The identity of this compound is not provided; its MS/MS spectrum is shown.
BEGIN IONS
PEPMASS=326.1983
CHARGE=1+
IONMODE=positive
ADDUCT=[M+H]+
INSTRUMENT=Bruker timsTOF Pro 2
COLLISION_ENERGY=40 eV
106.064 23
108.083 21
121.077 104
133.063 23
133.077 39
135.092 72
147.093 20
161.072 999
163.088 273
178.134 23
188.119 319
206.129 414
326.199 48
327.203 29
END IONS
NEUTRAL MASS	325.1903
FORMULA	C18H23N5O
RDBE	10
NAME	dimethyl[(3-{1H,2H,3H-pyrrolo[3,2-c]pyridine-1-carbonyl}-4H,5H,6H,7H-pyrazolo[1,5-a]pyridin-5-yl)methyl]amine
SMILES	CN(C)CC1CCn2ncc(C(=O)N3CCc4cnccc43)c2C1
